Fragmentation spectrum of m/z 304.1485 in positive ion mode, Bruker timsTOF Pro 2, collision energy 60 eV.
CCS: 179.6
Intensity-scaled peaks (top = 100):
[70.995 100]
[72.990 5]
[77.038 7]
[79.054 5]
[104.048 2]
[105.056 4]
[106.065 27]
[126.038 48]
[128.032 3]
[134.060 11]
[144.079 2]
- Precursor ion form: [M+H]+
- Molecular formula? C16H21N3OS
- SMILES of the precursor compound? CCNC(=O)c1ccc(NCc2csc(CC)n2)c(C)c1
